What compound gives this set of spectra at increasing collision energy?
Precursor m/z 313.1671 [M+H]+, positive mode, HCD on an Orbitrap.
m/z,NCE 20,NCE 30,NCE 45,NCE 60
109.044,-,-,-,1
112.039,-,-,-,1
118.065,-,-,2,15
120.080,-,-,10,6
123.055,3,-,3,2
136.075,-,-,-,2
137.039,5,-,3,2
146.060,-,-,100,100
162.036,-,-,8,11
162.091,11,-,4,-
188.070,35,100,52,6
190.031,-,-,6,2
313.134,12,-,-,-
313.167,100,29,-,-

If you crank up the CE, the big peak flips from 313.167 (C17H21N4O2+) to 146.060 (C9H8NO+).
Give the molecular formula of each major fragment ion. 188.070 C11H10NO2+, 146.060 C9H8NO+, 120.080 C8H10N+, 118.065 C8H8N+. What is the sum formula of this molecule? C17H20N4O2. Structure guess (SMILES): c1(NC(=O)c2ccc3c(c2)CCN3C(C)=O)cn(C)nc1CC.
